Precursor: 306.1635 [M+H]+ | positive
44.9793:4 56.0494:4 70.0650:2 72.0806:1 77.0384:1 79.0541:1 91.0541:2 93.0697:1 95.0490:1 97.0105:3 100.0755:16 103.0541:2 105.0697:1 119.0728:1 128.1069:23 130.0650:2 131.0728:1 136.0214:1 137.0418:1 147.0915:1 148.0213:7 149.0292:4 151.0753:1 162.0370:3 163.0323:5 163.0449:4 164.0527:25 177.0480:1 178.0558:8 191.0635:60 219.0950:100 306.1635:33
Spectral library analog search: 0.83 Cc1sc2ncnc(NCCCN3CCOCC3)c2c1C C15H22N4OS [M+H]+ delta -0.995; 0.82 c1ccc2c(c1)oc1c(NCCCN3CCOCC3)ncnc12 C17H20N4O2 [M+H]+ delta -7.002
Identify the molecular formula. C16H23N3OS
Fragment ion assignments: 219.0950 C12H15N2S+, 191.0635 C10H11N2S+, 164.0527 C9H10NS+
Resolved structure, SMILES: Cc1ccc2sc(NCCCN3CCOCC3)nc2c1C
Which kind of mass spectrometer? Orbitrap ID-X, MSn scans merged into one pseudo-MS2
CE: NCE 20/30/40/60 merged
